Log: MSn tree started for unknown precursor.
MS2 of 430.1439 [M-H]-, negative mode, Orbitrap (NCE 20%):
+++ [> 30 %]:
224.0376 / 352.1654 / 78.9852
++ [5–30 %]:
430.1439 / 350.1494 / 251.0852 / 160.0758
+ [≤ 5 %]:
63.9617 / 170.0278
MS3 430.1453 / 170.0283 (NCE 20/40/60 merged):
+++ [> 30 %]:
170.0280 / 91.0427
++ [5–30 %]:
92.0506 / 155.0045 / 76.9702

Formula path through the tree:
C21H24N3O5S-, minus C14H16N2O3 gives C7H8NO2S-
1. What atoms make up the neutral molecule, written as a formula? C21H25N3O5S
2. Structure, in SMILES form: CC(C(=O)Nc1ccccc1C(=O)N1CCOCC1)N(c1ccccc1)S(C)(=O)=O
